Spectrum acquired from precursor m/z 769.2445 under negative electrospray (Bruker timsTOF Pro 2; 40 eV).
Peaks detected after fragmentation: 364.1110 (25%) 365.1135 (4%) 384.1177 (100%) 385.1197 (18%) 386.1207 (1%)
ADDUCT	[2M-H]-
FORMULA	C17H18F3N3O4
GROUPS	amide, alcohol, benzene ring, morpholine, imidazole, trifluoromethyl
SMILES	FC(F)(F)Cn1c(=O)[nH]c2cc(C(=O)N3CCOC(C4(O)CC4)C3)ccc21
